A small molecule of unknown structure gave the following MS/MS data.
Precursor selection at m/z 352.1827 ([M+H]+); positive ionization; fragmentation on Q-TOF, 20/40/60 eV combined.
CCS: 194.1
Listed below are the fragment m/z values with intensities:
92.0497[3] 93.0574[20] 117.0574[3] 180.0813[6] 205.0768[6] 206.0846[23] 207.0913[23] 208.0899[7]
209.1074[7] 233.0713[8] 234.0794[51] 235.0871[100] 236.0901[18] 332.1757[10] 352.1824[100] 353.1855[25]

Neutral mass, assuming [M+H]+: 352.1827 - 1.0073 = 351.1754 Da.
Candidates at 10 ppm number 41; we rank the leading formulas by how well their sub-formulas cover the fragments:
C21H22FN3O +2.1 ppm, 86%
C19H27FNO2P -2.6 ppm, 72%
C13H23F6N3O +2.5 ppm, 71%
C16H22F5N3 +5.8 ppm, 70%
C11H20F3N9O +3.2 ppm, 67%
Final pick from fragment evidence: C21H22FN3O, at +2.1 ppm, RDBE 12.
What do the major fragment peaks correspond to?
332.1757 C21H22N3O+, loss of hydrogen fluoride (FH)
235.0871 C15H11N2O+, loss of C6H12FN
234.0794 C15H10N2O+, loss of C6H13FN
207.0913 C14H11N2+, loss of C7H12FNO
93.0574 C6H7N+, loss of C15H16FN2O
Portions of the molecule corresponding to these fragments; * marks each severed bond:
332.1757 *C1(CCNC(=O)c2cc3ccccc3n2Cc2ccncc2)CCC1
235.0871 *C(=O)c1cc2ccccc2n1Cc1ccncc1
234.0794 *C(=O)c1cc2ccccc2n1Cc1ccncc1
207.0913 *c1cc2ccccc2n1Cc1ccncc1
Identified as O=C(NCCC1(F)CCC1)c1cc2ccccc2n1Cc1ccncc1 (molecular formula C21H22FN3O).
Isomers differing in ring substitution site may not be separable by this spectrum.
